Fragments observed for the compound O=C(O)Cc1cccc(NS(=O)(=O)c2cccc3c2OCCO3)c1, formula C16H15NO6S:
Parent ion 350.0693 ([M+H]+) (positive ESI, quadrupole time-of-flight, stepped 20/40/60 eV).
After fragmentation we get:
m/z	height (%)	Ion
77.039	25	C6H5+
94.066	34	C6H8N+
104.050	20	C7H6N+
106.066	100	C7H8N+
107.013	36	C6H3O2+
135.044	14	C8H7O2+
150.056	28	C8H8NO2+
151.062	38	C8H9NO2+
166.051	20
214.018	18	C8H8NO4S+
216.094	12
228.093	9
304.063	9	C15H14NO4S+
